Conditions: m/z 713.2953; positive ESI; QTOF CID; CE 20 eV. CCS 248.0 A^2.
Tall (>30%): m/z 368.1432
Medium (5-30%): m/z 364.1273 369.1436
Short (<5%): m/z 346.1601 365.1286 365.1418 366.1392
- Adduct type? [2M+Na]+
- Monoisotopic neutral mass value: 345.1525
- Formula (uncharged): C13H18F3N7O
- Precursor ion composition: C26H36F6N14NaO2+
